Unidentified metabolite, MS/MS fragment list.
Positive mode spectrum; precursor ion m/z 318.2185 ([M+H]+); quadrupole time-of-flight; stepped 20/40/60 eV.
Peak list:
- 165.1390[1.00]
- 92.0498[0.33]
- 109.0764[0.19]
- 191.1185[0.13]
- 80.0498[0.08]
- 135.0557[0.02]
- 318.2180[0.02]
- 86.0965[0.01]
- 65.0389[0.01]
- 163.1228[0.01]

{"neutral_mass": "317.2103", "precursor_ion": "C18H28N3O2+", "fragments": "165.1390 C10H17N2+; 109.0764 C6H9N2+; 92.0498 C6H6N+", "formula": "C18H27N3O2", "rdbe": "7", "groups": "urea; pyridine", "smiles": "CC(C)CN(Cc1ccccn1)C(=O)NC1CC12CCOCC2"}
